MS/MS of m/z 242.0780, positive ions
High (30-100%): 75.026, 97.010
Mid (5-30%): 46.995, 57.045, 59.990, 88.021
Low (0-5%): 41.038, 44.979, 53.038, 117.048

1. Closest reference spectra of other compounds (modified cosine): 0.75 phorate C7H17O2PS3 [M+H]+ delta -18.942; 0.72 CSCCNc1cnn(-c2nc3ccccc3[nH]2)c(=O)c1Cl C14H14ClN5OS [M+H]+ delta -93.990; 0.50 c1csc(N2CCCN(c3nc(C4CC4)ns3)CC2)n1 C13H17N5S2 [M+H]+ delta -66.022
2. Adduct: [M+H]+
3. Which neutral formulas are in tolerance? C10H15N3S2 (-0.1 ppm), C8H17FNO2PS (+2.3 ppm), C5H7F4N7 (+3.4 ppm), C8H16ClNO5 (-4.1 ppm), C7H13F2N3O2S (+4.4 ppm); 13 CHNOPSFCl formulas within 5 ppm
4. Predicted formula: C10H15N3S2
5. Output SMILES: CCSC1=NCN(Cc2cccs2)CN1
6. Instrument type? Orbitrap ID-X
7. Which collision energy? NCE 60
